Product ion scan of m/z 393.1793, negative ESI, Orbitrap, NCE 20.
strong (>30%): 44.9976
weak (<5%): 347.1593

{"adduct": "[M+HCOO]-", "candidate_formulas": "C18H20N8 (0.0 ppm), C10H21F5N8 (+0.5 ppm), C16H29ClN2O4 (-1.4 ppm), C17H30ClFN2S (+2.5 ppm); 16 CHNOPSFCl formulas within 5 ppm", "formula": "C18H20N8", "precursor_ion": "C19H21N8O2-", "smiles": "c1cn(-c2cc(N3CCN(c4cc(C5CC5)ncn4)CC3)ncn2)cn1"}
